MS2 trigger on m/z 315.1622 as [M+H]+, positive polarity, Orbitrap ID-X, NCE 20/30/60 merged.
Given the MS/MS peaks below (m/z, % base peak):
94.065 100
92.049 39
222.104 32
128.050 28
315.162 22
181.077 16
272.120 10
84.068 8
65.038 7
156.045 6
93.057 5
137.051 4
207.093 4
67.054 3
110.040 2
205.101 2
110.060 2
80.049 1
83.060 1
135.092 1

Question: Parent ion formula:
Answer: C17H20FN4O+
Question: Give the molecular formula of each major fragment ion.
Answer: 272.120 C15H15FN3O+; 222.104 C11H13FN3O+; 181.077 C9H10FN2O+; 94.065 C6H8N+; 92.049 C6H6N+
Question: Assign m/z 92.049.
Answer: C6H6N+
Question: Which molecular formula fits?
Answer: C17H19FN4O
Question: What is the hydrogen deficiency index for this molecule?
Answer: 10
Question: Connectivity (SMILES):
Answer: Cc1nc(C(=O)N2CCN(Cc3cccnc3)CC2)ccc1F
